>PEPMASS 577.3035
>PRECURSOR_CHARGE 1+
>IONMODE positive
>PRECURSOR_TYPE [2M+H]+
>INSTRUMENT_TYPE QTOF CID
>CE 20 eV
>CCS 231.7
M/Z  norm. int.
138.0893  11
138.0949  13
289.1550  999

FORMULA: C16H20N2O3
FRAGMENTS: 289.1550 C16H21N2O3+
GROUPS: amide; lactam; phenol; benzene ring
NAME: 2-(2-hydroxyphenyl)-N-[1-(2-methylcyclopropyl)-5-oxopyrrolidin-3-yl]acetamide
SMILES: CC1CC1N1CC(NC(=O)Cc2ccccc2O)CC1=O
